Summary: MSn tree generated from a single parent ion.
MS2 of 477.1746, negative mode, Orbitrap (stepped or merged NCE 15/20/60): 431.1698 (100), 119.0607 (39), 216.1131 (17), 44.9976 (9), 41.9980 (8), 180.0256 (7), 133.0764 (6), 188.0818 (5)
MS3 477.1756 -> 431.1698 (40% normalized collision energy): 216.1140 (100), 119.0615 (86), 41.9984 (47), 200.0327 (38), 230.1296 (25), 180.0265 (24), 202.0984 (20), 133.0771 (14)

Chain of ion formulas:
C23H24F3N4O4- -(CH2O2)-> C22H22F3N4O2-
Which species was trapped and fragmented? [M+HCOO]-
Which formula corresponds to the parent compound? C22H23F3N4O2
Proposed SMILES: Cc1cc(-c2nnc(C3CCC3)o2)c(C)n1CC(=O)NCc1ccccc1C(F)(F)F
